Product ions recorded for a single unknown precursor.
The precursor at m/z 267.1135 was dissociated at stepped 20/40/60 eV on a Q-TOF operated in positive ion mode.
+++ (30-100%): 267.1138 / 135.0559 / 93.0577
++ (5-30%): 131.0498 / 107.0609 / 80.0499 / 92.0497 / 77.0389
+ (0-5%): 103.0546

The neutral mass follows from [M+H]+ as 267.1135 - 1.0073 = 266.1062 Da.
At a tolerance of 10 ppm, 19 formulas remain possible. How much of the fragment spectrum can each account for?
C13H15FN2O3 -1.7 ppm, 100%
C16H14N2O2 +2.6 ppm, 100%
C9H11FN8O +8.4 ppm, 100%
Parsimony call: C16H14N2O2 (+2.6 ppm, RDBE 11) beats C13H15FN2O3, which covers the fragments equally but needs more heteroatom kinds.
Here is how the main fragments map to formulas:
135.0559 C7H7N2O+, loss of C9H8O
131.0498 C9H7O+, loss of C7H8N2O
107.0609 C6H7N2+, loss of C10H8O2
93.0577 C6H7N+, loss of C10H8NO2
92.0497 C6H6N+, loss of C10H9NO2
80.0499 C5H6N+, loss of C11H9NO2
77.0389 C6H5+, loss of C10H10N2O2; phenyl
These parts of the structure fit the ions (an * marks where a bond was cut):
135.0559 *C(=O)NCc1ccncc1
131.0498 *Cc1cc2ccccc2o1
107.0609 *NCc1ccncc1
93.0577 *Cc1ccncc1
Conclusion: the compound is N(Cc1ccncc1)C(=O)Cc1cc2ccccc2o1, formula C16H14N2O2.
